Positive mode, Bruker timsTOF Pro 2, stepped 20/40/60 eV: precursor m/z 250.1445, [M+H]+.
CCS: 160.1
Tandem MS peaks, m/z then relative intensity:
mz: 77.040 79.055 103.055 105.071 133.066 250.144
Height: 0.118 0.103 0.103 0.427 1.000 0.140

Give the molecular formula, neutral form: C14H19NO3
Structure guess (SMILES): Cc1cc(C)cc(C(=O)NCC2COCC2O)c1
